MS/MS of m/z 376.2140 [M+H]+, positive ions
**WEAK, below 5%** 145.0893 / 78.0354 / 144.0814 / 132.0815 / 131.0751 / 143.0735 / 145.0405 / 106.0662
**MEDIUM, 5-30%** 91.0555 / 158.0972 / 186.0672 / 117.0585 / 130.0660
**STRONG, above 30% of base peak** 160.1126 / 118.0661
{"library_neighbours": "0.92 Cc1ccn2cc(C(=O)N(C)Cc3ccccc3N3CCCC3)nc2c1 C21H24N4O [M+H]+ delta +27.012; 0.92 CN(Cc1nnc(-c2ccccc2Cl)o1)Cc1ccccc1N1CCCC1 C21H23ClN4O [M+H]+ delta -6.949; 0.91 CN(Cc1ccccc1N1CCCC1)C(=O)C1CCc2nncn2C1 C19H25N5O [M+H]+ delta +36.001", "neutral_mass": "375.2059", "candidate_formulas": "C22H25N5O (+2.2 ppm), C18H30FNO6 (+2.7 ppm), C18H31ClFN3O2 (-5.8 ppm); 43 CHNOPSFCl formulas within 10 ppm", "formula": "C22H25N5O", "fragments": "160.1126 C11H14N+, 118.0661 C8H8N+, 91.0555 C7H7+", "groups": "amide, aniline nitrogen, benzene ring, pyridine, pyrrolidine, pyrazole", "smiles": "Cc1c(C(=O)N(C)Cc2ccccc2N2CCCC2)cnn1-c1ccccn1", "instrument": "Bruker timsTOF Pro 2", "collision_energy": "60 eV", "ccs": "193.5"}
